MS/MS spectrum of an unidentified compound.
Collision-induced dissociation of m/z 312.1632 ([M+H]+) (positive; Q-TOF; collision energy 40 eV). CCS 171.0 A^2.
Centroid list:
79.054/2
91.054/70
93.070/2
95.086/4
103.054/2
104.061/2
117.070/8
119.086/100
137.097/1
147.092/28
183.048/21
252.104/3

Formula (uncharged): C16H25NO3S. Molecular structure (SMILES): CCCc1ccc(S(=O)(=O)N2CCCC2CC(C)O)cc1.
